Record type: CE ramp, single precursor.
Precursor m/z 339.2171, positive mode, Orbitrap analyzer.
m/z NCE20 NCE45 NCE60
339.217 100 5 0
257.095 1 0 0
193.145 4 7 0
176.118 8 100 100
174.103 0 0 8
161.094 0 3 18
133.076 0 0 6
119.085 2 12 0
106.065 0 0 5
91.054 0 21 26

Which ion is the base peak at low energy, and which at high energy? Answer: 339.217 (C20H27N4O+) and 176.118 (C10H14N3+), respectively.
Ion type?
[M+H]+
Major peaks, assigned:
176.118 C10H14N3+; 161.094 C9H11N3+; 119.085 C9H11+; 91.054 C7H7+
Empirical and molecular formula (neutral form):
C20H26N4O
Give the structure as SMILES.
CCC(C(=O)NC1CCc2nc(N(C)C)ncc2C1)c1ccccc1
